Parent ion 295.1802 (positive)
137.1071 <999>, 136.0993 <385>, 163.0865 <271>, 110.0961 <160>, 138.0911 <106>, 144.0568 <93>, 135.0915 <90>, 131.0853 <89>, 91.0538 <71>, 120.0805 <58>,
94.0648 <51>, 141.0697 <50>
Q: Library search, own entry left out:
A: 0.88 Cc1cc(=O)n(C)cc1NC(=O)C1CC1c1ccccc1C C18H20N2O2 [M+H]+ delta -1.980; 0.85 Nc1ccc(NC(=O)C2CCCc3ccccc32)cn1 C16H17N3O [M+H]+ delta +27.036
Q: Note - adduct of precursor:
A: [M+H]+
Q: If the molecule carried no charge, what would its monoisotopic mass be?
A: 294.1732
Q: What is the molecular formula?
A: C19H22N2O
Q: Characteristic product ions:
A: 91.0538 = benzyl/tropylium
Q: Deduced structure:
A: Cc1cc(C)c(NC(=O)C2CC2c2ccccc2C)c(C)n1
Q: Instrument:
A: Orbitrap ID-X
Q: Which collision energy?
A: NCE 60%
